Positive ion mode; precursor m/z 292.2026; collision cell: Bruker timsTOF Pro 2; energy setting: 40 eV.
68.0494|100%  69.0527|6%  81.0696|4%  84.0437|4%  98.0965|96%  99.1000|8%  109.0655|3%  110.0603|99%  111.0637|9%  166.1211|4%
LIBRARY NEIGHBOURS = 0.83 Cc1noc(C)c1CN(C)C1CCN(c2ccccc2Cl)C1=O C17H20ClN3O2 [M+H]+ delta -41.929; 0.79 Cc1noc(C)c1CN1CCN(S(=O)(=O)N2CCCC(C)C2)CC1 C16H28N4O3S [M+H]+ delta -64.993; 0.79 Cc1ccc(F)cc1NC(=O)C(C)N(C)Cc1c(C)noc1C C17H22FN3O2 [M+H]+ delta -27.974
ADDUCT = [M+H]+
FORMULA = C16H25N3O2
GROUPS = amide; secondary amine
SMILES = C=CCNC(=O)C1(NCc2c(C)noc2C)CCCCC1
